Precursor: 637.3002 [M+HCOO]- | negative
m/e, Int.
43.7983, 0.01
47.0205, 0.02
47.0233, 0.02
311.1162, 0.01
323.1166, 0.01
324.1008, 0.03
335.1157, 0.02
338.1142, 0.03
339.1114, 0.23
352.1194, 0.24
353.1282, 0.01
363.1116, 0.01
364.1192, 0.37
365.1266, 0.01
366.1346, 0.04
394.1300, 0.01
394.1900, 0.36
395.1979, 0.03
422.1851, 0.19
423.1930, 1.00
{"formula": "C32H36N10O2", "name": "Targapremir-210", "smiles": "CN1CCN(c2ccc3nc(-c4ccc5nc(-c6cccc(OCCCC(=O)NCCCN=[N+]=[N-])c6)[nH]c5c4)[nH]c3c2)CC1", "instrument": "Orbitrap ID-X", "collision_energy": "NCE 60%"}
